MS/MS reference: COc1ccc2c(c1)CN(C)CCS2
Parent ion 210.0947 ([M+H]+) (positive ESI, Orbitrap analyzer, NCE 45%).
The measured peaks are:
-----
* [44.979] 30
* [57.057] 7
* [58.065] 26
* [88.021] 18
* [107.049] 33
* [109.065] 41
* [138.013] 66
* [153.037] 100
-----
